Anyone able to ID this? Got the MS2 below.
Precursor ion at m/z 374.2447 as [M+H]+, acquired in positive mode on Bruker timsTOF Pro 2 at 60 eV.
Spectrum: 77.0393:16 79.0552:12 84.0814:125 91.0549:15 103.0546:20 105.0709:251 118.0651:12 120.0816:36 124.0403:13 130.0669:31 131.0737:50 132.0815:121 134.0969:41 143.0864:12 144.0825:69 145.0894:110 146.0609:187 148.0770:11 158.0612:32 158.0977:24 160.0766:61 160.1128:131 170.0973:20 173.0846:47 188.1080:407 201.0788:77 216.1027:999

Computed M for [M+H]+: 374.2447 - 1.0073 = 373.2374
Of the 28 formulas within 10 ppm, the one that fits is C21H31N3O3 (+2.4 ppm, RDBE 8).
Annotated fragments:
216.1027 C13H14NO2+, loss of C8H18N2O
201.0788 C12H11NO2+, loss of C9H21N2O
188.1080 C12H14NO+, loss of C9H18N2O2
160.1128 C11H14N+, loss of C10H18N2O3
146.0609 C9H8NO+, loss of C12H24N2O2
145.0894 C10H11N+, loss of C11H21N2O3
132.0815 C9H10N+, loss of C12H22N2O3
105.0709 C8H9+, loss of C13H23N3O3
84.0814 C5H10N+, loss of C16H22N2O3; tetrahydropyridinium (piperidine type)
Cleaved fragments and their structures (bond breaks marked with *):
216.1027 *C(=O)C1CCN(c2ccc(C)c(C)c2)C1=O
188.1080 *C1CCN(c2ccc(C)c(C)c2)C1=O
146.0609 *C(=O)N(*)c1ccc(C)c(C)c1
145.0894 *CCN(*)c1ccc(C)c(C)c1
Final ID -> Cc1ccc(N2CCC(C(=O)N3CCC(OCCCN)CC3)C2=O)cc1C | C21H31N3O3
